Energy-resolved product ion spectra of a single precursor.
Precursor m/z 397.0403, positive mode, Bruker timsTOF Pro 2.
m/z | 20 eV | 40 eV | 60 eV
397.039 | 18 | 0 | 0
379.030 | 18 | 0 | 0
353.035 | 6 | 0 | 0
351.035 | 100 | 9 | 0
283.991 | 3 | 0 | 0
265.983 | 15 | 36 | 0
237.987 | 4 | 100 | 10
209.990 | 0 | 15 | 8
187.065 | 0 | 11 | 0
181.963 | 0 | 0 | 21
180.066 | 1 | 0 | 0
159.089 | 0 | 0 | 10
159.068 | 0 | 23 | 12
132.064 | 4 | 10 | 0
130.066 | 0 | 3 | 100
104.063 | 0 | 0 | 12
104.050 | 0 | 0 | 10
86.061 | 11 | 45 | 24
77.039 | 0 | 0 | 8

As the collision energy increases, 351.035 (C15H16BrN2O3+) gives way to 130.066 (C9H8N+) as the dominant ion.
ADDUCT: [M+H]+
FRAGMENTS: 379.030 C16H16BrN2O4+, 351.035 C15H16BrN2O3+, 265.983 C11H9BrNO2+, 237.987 C10H9BrNO+, 209.990 C9H9BrN+, 181.963 C7H5BrN+, 159.068 C10H9NO+, 132.064 C5H10NO3+
FORMULA: C16H17BrN2O5
SMILES: O=C(O)C1COCCN1C(=O)C1CCN(c2ccccc2Br)C1=O
